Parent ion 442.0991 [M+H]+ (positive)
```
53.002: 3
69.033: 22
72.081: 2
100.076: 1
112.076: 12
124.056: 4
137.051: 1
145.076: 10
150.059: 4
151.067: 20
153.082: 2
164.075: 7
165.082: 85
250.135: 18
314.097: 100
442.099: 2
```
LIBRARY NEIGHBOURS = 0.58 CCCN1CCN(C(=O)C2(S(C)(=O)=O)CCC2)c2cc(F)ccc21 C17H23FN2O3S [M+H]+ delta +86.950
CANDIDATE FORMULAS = C19H21ClFN3O4S (-1.6 ppm), C12H26ClFN3O7PS (+3.8 ppm), C21H9F2N9O (+4.6 ppm), C14H17FN9O3PS (+4.9 ppm); 142 CHNOPSFCl formulas within 5 ppm
FORMULA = C19H21ClFN3O4S
SMILES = CN1c2ccc(F)cc2N(CCNC(=O)C(C)(C)Oc2ccc(Cl)cc2)S1(=O)=O
INSTRUMENT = Orbitrap ID-X
COLLISION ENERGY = stepped or merged NCE 15/20/60
